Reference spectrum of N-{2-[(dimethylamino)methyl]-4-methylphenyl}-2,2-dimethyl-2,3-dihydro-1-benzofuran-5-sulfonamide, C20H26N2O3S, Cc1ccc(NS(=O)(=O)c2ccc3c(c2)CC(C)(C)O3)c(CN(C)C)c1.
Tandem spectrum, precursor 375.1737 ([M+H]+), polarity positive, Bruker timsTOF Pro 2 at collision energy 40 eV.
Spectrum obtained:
121.0890 (6, C8H11N+), 149.1080 (14, C9H13N2+), 210.0921 (100), 211.0995 (60), 224.1080 (3), 250.1231 (8), 251.1309 (11), 266.1544 (21)
